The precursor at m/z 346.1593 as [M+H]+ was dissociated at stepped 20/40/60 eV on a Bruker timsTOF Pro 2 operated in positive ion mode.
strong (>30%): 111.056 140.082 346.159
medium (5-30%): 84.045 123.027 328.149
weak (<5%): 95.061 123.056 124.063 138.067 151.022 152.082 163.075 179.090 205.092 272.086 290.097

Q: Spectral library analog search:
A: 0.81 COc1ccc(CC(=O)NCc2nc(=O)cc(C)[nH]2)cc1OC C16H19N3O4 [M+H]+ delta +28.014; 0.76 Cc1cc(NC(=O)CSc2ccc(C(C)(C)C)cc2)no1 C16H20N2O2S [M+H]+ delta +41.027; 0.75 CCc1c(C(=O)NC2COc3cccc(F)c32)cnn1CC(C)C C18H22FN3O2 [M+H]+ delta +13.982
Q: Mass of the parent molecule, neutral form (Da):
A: 345.1511
Q: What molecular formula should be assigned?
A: C18H23N3O2S
Q: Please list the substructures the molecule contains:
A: amide, thioether, benzene ring, pyrimidine
Q: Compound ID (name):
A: 2-[(4-tert-butylphenyl)sulfanyl]-N-[(4-methyl-6-oxo-1,6-dihydropyrimidin-2-yl)methyl]acetamide
Q: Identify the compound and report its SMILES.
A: Cc1cc(=O)[nH]c(CNC(=O)CSc2ccc(C(C)(C)C)cc2)n1
